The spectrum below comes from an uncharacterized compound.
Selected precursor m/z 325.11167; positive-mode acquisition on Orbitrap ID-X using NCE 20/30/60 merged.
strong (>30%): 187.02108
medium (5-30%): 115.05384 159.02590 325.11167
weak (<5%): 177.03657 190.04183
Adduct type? [M+H]+
Anyone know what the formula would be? C17H16N4OS
Detected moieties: amide, benzene ring, pyrrolidine, thiophene
Annotation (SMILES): O=C(c1ccc(-c2ccsc2)cc1)N1CCC(n2ccnn2)C1
